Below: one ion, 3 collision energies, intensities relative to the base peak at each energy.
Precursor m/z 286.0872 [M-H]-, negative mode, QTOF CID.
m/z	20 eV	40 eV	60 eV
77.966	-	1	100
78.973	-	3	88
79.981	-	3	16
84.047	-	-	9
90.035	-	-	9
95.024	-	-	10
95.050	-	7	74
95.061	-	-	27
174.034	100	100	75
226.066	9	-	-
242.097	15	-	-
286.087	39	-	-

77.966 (NO2S-) becomes the base peak at high energy, while 174.034 (C5H8N3O2S-) holds that role at low energy.
{"formula": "C11H17N3O4S", "smiles": "Cc1nc(S(=O)(=O)NC2(CC(=O)O)CCC2)cn1C"}
